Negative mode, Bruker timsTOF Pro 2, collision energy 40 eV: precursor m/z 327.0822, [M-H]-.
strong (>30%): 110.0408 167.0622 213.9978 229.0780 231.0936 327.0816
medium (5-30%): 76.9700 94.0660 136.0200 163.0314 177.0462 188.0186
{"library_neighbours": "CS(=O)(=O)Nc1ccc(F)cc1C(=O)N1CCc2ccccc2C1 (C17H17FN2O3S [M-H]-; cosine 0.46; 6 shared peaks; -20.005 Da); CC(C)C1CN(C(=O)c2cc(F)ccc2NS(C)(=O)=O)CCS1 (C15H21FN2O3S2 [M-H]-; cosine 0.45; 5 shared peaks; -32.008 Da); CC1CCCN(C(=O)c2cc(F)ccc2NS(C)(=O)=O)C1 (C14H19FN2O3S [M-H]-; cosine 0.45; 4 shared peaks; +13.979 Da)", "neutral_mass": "328.0893", "formula": "C14H17FN2O4S", "precursor_ion": "C14H16FN2O4S-", "fragments": "231.0936 C13H12FN2O-; 167.0622 C8H8FN2O-; 110.0408 C6H5FN-", "groups": "amide; alcohol; aniline nitrogen; sulfonamide; benzene ring; pyrrolidine; aryl fluoride", "smiles": "CS(=O)(=O)Nc1ccc(F)cc1C(=O)N1CC(O)C2(CC2)C1"}
